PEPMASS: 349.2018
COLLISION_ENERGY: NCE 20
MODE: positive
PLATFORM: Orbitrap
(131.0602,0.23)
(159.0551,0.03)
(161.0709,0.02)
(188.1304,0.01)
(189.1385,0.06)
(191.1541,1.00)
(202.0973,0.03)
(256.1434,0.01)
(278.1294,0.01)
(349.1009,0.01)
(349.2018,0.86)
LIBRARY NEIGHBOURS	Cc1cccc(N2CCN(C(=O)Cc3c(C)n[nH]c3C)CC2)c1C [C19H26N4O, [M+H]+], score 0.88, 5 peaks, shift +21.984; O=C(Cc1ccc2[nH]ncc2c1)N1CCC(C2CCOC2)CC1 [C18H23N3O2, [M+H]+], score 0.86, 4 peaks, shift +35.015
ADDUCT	[M+H]+
CANDIDATE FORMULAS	C21H24N4O (-1.4 ppm), C13H26ClFN8 (-2.2 ppm), C16H24F4N4 (+2.3 ppm), C18H33FOS2 (-3.3 ppm); 16 CHNOPSFCl formulas within 5 ppm
FORMULA	C21H24N4O
FRAGMENTS	202.0973 C11H12N3O+, 191.1541 C12H19N2+, 189.1385 C12H17N2+, 159.0551 C9H7N2O+, 131.0602 C8H7N2+
RDBE	12
SMILES	CCC1CN(c2ccccc2)CCN1C(=O)Cc1c[nH]c2ncccc12
